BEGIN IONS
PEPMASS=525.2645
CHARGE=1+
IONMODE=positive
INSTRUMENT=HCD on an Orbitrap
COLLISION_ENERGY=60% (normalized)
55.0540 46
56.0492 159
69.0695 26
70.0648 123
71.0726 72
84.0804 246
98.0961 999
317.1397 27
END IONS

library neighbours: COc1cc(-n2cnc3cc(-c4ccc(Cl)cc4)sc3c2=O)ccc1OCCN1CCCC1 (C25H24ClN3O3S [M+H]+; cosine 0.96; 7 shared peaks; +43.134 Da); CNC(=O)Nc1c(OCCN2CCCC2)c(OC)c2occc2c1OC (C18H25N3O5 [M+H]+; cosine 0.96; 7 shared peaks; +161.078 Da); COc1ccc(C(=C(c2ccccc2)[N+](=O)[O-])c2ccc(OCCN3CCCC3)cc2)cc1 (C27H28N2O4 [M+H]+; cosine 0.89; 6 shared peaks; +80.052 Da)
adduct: [M+H]+
formula: C27H36N6O3S
smiles: Cc1cnc(Nc2ccc(OCCN3CCCC3)cc2)nc1Nc1cccc(S(=O)(=O)NC(C)(C)C)c1
name: Fedratinib
